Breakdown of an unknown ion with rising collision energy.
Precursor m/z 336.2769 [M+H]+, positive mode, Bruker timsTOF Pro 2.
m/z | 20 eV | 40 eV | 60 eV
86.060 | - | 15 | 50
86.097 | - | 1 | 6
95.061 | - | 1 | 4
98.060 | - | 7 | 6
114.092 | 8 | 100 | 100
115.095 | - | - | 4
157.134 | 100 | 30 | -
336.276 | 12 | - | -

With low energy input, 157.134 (C8H17N2O+) is the prominent product ion; with high energy input, 114.092 (C6H12NO+) is.
Fragments	157.134 C8H17N2O+, 114.092 C6H12NO+, 86.060 C4H8NO+
Formula	C18H33N5O
Smiles	CCN(C)C(=O)CCN(C)CC1CCCN(C)C1c1cncn1C
